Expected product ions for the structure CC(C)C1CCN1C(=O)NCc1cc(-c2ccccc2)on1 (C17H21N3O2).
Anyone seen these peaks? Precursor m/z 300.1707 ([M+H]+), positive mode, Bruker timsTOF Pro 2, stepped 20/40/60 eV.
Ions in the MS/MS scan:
77.0397 (9), 83.0863 (7), 84.0820 (9), 98.0971 (2), 103.0550 (9), 105.0343 (16), 126.0923 (21), 128.0504 (2), 130.0659 (14), 146.0610 (3), 158.0607 (7), 175.0876 (100), 201.0667 (21), 300.1707 (2)
